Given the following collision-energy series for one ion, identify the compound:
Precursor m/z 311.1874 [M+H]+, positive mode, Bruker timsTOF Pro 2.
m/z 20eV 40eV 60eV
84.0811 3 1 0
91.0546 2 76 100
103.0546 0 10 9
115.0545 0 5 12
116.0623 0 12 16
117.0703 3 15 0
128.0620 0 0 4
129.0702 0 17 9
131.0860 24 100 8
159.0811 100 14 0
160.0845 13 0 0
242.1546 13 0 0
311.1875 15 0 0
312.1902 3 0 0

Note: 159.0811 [C11H11O+] is the top peak at low CE, replaced by 91.0546 [C7H7+] once the energy is high.
{"formula": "C18H22N4O", "smiles": "n1nccn1C1CCN(C(=O)C2(Cc3ccccc3)CC2)CC1", "name": "1-(1-benzylcyclopropanecarbonyl)-4-(1H-1,2,3-triazol-1-yl)piperidine"}
